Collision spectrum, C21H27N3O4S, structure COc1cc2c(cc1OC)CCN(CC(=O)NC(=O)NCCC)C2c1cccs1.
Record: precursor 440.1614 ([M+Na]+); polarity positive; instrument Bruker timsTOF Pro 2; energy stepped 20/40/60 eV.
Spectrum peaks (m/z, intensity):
Major (over 30%): m/z 440.161 381.089
Moderate (5 to 30%): m/z 97.011 288.105
Minor (up to 5%): m/z 355.106 259.075 226.100 310.089 289.113
Ion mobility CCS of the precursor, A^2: 214.1
